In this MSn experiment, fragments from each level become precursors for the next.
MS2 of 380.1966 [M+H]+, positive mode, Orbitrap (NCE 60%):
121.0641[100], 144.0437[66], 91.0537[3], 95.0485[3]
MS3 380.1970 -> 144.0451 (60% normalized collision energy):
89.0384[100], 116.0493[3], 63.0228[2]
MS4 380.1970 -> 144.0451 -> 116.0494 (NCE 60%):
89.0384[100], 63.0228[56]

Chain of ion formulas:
C22H26N3O3+ -(C13H20N2O2)-> C9H6NO+ -(CO)-> C8H6N+
FORMULA: C22H25N3O3
NAME: EiM08-08769
SMILES: C(=O)(NC(C(=O)NCc1ccc(OC)cc1)C(C)C)c1cc2ccccc2[nH]1
